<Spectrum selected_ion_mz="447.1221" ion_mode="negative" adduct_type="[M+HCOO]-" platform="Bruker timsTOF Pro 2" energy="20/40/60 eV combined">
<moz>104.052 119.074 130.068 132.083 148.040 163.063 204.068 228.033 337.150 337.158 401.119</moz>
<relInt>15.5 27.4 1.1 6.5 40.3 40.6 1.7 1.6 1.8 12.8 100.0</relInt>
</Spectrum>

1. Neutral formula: C20H22N2O5S
2. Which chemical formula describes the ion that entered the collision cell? C21H23N2O7S-
3. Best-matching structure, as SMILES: CCNS(=O)(=O)c1ccc(C(=O)OCC(=O)N2CCCc3ccccc32)cc1
